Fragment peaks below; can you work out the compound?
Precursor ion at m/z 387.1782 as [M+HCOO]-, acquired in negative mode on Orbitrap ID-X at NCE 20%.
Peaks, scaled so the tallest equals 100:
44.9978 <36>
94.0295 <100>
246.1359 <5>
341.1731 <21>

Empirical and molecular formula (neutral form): C17H22N6O2. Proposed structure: C1C(Oc2ccncc2)CCN1C(=O)NC1CCc2nc(C)nn2C1.
